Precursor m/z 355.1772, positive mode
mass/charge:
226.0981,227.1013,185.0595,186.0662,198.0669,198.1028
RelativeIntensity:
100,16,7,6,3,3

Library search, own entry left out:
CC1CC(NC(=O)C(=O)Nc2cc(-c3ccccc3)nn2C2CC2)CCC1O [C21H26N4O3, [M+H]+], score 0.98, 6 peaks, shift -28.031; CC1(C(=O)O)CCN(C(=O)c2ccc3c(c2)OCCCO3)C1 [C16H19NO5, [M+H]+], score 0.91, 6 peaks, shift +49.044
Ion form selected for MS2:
[M+H]+
Possible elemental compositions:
C16H23FN4O4 (-1.2 ppm), C19H22N4O3 (+2.1 ppm), C13H24F2N4O5 (-4.4 ppm), C14H20F2N8O (-8.2 ppm), C17H21F3N4O (+9.0 ppm); 51 CHNOPSFCl formulas within 10 ppm
Suggest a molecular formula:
C19H22N4O3
Identify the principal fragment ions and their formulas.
226.0981 C13H12N3O+, 198.1028 C12H12N3+, 198.0669 C11H8N3O+, 186.0662 C10H8N3O+
From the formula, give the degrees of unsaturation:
11
Write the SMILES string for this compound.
O=C(Nc1cc(-c2ccccc2)nn1C1CC1)C(=O)NC1CC(CO)C1
Which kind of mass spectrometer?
Bruker timsTOF Pro 2
Which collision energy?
40 eV
Collision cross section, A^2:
198.3
